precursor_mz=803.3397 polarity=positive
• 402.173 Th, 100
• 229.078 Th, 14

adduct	[2M+H]+
formula	C23H20FN5O
precursor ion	C46H41F2N10O2+
instrument	Bruker timsTOF Pro 2
collision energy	40 eV
ccs	281.5
